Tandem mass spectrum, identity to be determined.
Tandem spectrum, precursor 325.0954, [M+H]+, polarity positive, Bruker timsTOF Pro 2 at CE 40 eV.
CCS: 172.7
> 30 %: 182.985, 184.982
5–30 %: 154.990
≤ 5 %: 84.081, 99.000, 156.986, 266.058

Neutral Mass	324.0877
Precursor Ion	C15H18ClN2O4+
Fragments	182.985 C8H4ClO3+; 154.990 C7H4ClO2+; 84.081 C5H10N+
Diagnostic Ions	84.081 = tetrahydropyridinium (piperidine type)
Formula	C15H17ClN2O4
Rdbe	8
Groups	amide, benzene ring, piperidine, aryl chloride
Name	2-[1-(7-chloro-1,3-dioxaindane-5-carbonyl)piperidin-2-yl]acetamide
Smiles	NC(=O)CC1CCCCN1C(=O)c1cc(Cl)c2c(c1)OCO2
